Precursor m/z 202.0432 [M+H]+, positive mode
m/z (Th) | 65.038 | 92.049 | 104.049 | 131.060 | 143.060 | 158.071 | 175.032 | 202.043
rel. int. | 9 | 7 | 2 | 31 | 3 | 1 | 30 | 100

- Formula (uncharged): C10H7N3S
- What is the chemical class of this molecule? Organoheterocyclic compounds / Benzimidazoles
- Elucidated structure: c1ccc2[nH]c(-c3cscn3)nc2c1
- Which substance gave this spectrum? thiabendazole
- MS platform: Orbitrap ID-X
- Collision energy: NCE 20/60 merged
